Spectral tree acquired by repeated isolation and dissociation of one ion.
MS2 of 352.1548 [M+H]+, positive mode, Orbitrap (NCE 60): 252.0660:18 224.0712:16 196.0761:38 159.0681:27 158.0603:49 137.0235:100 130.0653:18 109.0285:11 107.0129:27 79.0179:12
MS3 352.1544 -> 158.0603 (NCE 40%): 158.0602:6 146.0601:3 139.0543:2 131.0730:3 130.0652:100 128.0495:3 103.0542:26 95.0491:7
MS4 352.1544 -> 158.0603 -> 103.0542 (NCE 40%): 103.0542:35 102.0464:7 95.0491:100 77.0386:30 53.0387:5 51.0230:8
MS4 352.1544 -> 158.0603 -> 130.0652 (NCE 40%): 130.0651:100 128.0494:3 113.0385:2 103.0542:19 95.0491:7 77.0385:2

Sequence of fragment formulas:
C21H22NO4+ -(C11H14O3)-> C10H8NO+ -(C2HNO)-> C8H7+
C21H22NO4+ -(C11H14O3)-> C10H8NO+ -(CO)-> C9H8N+
FORMULA: C21H21NO4
SMILES: CCCCCN1C(=O)C2(COc3cc4c(cc32)OCO4)c2ccccc21
